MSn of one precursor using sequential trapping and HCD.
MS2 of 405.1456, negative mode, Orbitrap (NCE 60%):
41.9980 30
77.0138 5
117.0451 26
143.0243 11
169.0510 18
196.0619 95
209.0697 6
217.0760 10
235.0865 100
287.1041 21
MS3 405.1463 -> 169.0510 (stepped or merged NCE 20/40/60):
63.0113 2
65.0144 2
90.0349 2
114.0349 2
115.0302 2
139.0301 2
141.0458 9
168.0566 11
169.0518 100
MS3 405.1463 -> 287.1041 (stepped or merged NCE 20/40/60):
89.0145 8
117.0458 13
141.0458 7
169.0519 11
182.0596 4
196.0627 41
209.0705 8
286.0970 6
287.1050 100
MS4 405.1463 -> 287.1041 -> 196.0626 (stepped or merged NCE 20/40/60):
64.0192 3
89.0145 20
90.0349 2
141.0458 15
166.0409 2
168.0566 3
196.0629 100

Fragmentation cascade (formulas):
C24H17N6O- -(C8H6O)-> C16H11N6- -(C6H5N)-> C10H6N5-
Adduct	[M-H]-
Formula	C24H18N6O
Smiles	c1(C)ccccc1C(=O)Nc1ccc(-c2ccc3nnc(-c4ccccn4)n3n2)cc1
